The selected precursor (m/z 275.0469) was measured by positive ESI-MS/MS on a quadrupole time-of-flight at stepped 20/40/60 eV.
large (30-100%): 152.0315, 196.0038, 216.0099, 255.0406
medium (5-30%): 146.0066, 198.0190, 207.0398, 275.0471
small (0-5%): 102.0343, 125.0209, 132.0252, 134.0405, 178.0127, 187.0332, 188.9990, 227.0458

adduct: [M+H]+
neutral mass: 274.0388
formula: C11H9F3N2OS
fragments: 255.0406 C11H9F2N2OS+, 216.0099 C9H5F3NS+, 188.9990 C8H4F3S+
smiles: CNC(=O)CSc1ccc(C#N)c(C(F)(F)F)c1
